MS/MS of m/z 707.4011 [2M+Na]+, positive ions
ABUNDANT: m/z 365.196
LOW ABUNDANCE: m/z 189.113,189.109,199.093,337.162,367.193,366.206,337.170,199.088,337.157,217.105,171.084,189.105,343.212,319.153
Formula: C19H26N4O2
Precursor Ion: C38H52N8NaO4+
Fragments: 365.196 C19H26N4NaO2+, 189.113 C10H13N4+
Groups: amide; alcohol; benzene ring
Smiles: Cn1c(CNC(=O)C(C)(O)CCc2ccccc2)nnc1C1CCC1
Instrument: Bruker timsTOF Pro 2
Collision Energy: 60 eV
Ccs: 261.9
